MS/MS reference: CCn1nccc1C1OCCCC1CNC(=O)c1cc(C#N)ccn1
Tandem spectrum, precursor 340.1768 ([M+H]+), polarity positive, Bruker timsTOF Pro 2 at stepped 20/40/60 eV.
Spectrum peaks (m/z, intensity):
high (above 30% of base peak):
103.0296 [C6H3N2+], 181.1345 [C10H17N2O+], 193.1347 [C11H17N2O+], 340.1775 [C18H22N5O2+]
mid (5-30%):
97.0672 [C6H9O+], 109.0766 [C6H9N2+], 131.0247 [C7H3N2O+], 160.0513 [C8H6N3O+]
Collision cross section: 185.2
